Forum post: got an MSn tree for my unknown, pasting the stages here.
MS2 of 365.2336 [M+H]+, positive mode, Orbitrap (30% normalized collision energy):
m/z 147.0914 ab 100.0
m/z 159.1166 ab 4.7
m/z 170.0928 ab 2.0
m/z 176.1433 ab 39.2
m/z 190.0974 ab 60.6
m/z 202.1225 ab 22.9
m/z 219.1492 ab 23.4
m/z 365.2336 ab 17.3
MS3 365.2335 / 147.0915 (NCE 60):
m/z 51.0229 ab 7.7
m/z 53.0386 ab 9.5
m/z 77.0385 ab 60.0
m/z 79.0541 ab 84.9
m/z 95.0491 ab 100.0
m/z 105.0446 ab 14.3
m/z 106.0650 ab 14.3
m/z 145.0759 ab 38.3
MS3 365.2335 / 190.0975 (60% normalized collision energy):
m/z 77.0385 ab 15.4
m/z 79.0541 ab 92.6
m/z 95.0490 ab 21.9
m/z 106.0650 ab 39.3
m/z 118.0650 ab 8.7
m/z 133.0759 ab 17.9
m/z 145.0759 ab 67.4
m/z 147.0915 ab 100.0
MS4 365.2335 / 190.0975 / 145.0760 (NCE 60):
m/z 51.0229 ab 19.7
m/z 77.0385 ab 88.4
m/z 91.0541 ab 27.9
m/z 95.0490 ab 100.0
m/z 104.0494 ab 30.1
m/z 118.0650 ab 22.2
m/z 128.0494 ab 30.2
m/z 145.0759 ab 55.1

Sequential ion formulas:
C22H29N4O+, minus C13H18N2O gives C9H11N2+
C22H29N4O+, minus C12H17N gives C10H12N3O+, minus CH3NO gives C9H9N2+
Elemental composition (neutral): C22H28N4O
In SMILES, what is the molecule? Cc1ccc(CC2CCCN2C(=O)NC2CCCc3nc(C)ncc32)cc1
